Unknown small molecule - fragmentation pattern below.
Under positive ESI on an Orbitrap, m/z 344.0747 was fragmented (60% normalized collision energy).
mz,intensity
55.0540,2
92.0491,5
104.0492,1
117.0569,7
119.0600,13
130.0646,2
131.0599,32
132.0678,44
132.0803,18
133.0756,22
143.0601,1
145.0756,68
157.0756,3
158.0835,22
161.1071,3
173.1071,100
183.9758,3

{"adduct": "[M+H]+", "formula": "C17H18BrN3", "smiles": "CCCn1c(CNc2ccc(Br)cc2)nc2ccccc21"}
